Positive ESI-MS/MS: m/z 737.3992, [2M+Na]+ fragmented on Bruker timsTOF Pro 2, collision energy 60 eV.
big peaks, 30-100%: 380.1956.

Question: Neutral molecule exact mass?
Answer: 357.2052
Question: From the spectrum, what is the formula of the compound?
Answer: C20H27N3O3
